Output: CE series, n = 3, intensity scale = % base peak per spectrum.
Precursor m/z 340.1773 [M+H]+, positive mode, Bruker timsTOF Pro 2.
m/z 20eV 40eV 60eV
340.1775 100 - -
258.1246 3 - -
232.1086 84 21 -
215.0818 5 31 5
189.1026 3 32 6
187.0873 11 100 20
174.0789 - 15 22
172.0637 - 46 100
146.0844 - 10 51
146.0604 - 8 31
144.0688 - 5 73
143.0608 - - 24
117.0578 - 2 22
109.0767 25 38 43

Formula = C18H21N5O2
Smiles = COc1ccc(-n2nc(C(=O)NC(C)c3cnn(C)c3)cc2C)cc1
Name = 1-(4-methoxyphenyl)-5-methyl-N-[1-(1-methyl-1H-pyrazol-4-yl)ethyl]-1H-pyrazole-3-carboxamide
